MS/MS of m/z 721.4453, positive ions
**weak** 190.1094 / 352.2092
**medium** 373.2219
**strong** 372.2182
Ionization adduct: [2M+Na]+. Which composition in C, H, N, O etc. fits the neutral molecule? C18H28FN5O. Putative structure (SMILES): n1ccc(CN2CC(F)CC2CN(C)C(=O)NC2C=CCCC2)n1C. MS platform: Bruker timsTOF Pro 2. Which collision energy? 20/40/60 eV combined. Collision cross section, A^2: 261.8.
